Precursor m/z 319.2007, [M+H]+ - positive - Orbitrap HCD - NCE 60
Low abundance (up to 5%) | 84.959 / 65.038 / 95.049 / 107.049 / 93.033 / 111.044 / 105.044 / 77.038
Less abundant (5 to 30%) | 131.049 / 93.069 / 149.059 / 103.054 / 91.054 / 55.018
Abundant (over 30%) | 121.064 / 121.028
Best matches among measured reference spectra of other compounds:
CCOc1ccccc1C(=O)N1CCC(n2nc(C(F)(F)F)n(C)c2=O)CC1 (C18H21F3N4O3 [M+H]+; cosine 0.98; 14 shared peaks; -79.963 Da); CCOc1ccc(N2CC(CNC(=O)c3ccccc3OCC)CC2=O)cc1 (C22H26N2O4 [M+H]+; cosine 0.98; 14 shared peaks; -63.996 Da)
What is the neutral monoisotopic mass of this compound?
318.1943
Anyone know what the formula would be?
C18H26N2O3
Formula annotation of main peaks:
131.049 C9H7O+, 121.064 C8H9O+, 121.028 C7H5O2+
Identify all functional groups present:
amide, alcohol, tertiary amine, benzene ring, piperazine
Annotated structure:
C1CC1C(O)CN1CCN(C(=O)c2ccccc2OCC)CC1
